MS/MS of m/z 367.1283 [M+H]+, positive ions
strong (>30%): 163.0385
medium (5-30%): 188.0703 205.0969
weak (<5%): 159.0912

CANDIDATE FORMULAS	C18H20F2N2O2S (-0.9 ppm), C8H25Cl2N8O2P (-1.3 ppm), C20H18N2O5 (-1.5 ppm), C19H21F2O3P (+3.8 ppm); 54 CHNOPSFCl formulas within 5 ppm
FORMULA	C20H18N2O5
FRAGMENTS	205.0969 C11H13N2O2+, 188.0703 C11H10NO2+, 163.0385 C9H7O3+, 159.0912 C10H11N2+
CLASS	Organic acids and derivatives / Carboxylic acids and derivatives
GROUPS	carboxylic acid, amide, phenol, benzene ring, indole
SMILES	O=C(C=Cc1ccc(O)c(O)c1)NC(Cc1c[nH]c2ccccc12)C(=O)O
NAME	N-Caffeoyltryptophan
REPORTED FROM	Coffea canephora
INSTRUMENT	Orbitrap ID-X
COLLISION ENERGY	NCE 20%
